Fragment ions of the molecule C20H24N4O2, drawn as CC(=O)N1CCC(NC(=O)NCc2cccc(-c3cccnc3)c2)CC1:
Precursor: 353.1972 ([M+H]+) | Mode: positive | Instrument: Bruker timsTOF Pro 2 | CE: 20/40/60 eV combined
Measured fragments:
(84.082,236) C5H10N+;
(126.092,160) C7H12NO+;
(127.088,84) C6H11N2O+;
(141.070,27);
(143.119,85) C7H15N2O+;
(167.074,318) C12H9N+;
(168.081,887) C12H10N+;
(169.090,254) C12H11N+;
(185.108,279) C12H13N2+;
(211.087,355) C13H11N2O+;
(311.187,38) C18H23N4O+;
(353.198,1000) C20H25N4O2+
Collision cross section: 178.4
